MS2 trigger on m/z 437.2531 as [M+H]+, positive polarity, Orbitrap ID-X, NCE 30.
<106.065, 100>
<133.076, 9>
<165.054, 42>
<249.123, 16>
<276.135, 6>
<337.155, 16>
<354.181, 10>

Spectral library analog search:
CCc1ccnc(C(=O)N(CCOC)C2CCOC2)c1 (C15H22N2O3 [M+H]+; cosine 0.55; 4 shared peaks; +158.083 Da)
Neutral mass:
436.2474
Write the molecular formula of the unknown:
C25H32N4O3
Assign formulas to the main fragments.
249.123 C13H17N2O3+; 165.054 C9H9O3+; 133.076 C8H9N2+; 106.065 C7H8N+
Q: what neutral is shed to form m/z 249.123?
C12H16N2
Unsaturation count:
12
What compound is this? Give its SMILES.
COc1cccc(C(=O)N2CCC3(C2)NCc2ccccc2N=C3NC(C)(C)C)c1OC
